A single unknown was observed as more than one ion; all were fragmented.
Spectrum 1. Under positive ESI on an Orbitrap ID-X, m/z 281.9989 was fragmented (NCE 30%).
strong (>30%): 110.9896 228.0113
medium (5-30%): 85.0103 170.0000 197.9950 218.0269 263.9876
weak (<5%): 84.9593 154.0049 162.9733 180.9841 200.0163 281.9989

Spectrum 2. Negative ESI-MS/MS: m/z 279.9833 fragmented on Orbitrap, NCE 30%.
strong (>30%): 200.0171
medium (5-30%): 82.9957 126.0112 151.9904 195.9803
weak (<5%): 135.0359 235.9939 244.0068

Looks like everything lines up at 280.9916 from 281.9989 as [M+H]+, 280.9906 from 279.9833 as [M-H]- neutral.
{"formula": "C12H8ClNO3S", "fragments": "from the [M-H]- precursor, 200.0171 C11H6NOS-; 195.9803 C8H3ClNO3-; 151.9904 C7H3ClNO-; 126.0112 C6H5ClN-; 82.9957 C4H3S-", "name": "4-chloro-3-(thiophene-2-amido)benzoic acid", "smiles": "O=C(O)c1ccc(Cl)c(NC(=O)c2cccs2)c1"}
